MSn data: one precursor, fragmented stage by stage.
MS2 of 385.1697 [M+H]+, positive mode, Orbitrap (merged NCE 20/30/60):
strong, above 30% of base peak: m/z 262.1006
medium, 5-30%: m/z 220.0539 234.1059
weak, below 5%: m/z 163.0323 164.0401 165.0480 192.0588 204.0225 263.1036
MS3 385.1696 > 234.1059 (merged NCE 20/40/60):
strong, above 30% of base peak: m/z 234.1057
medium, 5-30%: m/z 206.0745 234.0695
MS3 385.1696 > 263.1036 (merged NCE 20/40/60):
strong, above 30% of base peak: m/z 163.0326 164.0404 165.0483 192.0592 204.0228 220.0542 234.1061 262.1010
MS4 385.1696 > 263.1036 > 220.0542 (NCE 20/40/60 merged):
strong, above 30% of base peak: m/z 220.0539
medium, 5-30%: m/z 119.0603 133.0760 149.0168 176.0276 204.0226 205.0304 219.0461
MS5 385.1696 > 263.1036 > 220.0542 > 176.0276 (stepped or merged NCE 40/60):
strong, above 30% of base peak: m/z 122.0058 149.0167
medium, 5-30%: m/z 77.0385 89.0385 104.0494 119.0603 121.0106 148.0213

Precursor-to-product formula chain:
C20H25N4O2S+ -(C8H9NO2)-> C12H16N3S+
1. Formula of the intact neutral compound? C20H24N4O2S
2. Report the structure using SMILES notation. COc1ccccc1NC(=O)CSc1nnc2c(n1)C1(C)CCC2C1(C)C
